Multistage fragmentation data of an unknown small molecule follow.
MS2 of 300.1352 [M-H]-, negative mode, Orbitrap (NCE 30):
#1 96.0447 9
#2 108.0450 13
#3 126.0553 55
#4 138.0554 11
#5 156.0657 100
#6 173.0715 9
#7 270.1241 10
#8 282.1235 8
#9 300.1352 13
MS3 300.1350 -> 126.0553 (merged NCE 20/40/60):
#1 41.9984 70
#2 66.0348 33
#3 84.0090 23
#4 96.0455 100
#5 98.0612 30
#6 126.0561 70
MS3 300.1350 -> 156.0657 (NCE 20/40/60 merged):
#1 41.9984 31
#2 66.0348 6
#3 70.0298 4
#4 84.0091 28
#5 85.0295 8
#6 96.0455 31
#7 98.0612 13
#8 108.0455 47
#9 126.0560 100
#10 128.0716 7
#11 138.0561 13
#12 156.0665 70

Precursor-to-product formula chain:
C16H18N3O3- -(C10H10N2O)-> C6H8NO2-
C16H18N3O3- -(C9H8N2)-> C7H10NO3-
What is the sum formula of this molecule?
C16H19N3O3
Elucidated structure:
O=C(NCC(O)c1ccc(-n2cccn2)cc1)C1CCOC1
